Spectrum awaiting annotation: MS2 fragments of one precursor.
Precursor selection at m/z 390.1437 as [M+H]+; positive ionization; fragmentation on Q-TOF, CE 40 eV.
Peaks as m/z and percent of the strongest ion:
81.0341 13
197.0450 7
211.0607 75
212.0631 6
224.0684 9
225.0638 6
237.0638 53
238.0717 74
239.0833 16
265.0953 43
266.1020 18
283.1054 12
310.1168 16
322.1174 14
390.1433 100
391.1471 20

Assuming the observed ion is [M+H]+, M is 390.1437 - 1.0073 = 389.1364 Da.
Mass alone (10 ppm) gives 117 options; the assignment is C20H18F3N3O2, error +3.4 ppm, RDBE 12.
Taking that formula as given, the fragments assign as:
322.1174 C16H15F3N3O+, loss of C4H4O
310.1168 C15H15F3N3O+, loss of C5H4O
265.0953 C14H12F3N2+, loss of C6H7NO2
238.0717 C12H9F3N2+, loss of C8H10NO2
237.0638 C12H8F3N2+, loss of C8H11NO2
224.0684 C12H9F3N+, loss of C8H10N2O2
81.0341 C5H5O+, loss of C15H14F3N3O
Each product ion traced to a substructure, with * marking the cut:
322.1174 *CNC(=O)C1CCCN1c1ccnc2cc(C(F)(F)F)ccc12
310.1168 *NC(=O)C1CCCN1c1ccnc2cc(C(F)(F)F)ccc12
265.0953 *C1CCCN1c1ccnc2cc(C(F)(F)F)ccc12
238.0717 *CCN(*)c1ccnc2cc(C(F)(F)F)ccc12
Spectrum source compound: O=C(NCc1ccco1)C1CCCN1c1ccnc2cc(C(F)(F)F)ccc12, C20H18F3N3O2.
No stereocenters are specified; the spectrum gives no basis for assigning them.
